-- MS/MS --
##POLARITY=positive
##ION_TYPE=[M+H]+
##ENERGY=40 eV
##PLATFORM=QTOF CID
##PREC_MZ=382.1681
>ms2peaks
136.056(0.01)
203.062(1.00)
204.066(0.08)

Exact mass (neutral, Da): 381.1601
Which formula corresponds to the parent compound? C20H20FN5O2
Proposed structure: Cc1c(C(=O)N2CCC(Oc3cnccn3)CC2)cnn1-c1ccccc1F
Compound: 2-({1-[1-(2-fluorophenyl)-5-methyl-1H-pyrazole-4-carbonyl]piperidin-4-yl}oxy)pyrazine
